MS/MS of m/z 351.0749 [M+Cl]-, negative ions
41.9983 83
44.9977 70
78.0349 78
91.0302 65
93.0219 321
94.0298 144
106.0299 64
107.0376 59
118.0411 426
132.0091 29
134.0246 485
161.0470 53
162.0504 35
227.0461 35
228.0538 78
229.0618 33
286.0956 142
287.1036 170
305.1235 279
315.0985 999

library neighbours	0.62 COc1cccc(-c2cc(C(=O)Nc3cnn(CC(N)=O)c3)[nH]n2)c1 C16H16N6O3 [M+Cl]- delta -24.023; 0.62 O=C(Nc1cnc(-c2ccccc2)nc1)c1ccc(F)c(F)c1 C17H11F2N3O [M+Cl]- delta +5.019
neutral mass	316.1059
formula	C16H16N2O5
fragments	315.0985 C16H15N2O5-, 287.1036 C15H15N2O4-, 134.0246 C7H4NO2-
diagnostic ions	41.9983 = cyanate
smiles	COCCOc1cc(C(=O)Nc2ccc3c(c2)OCO3)ccn1
instrument	Orbitrap ID-X, MSn scans merged into one pseudo-MS2
collision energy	stepped or merged NCE 15/20/40/60
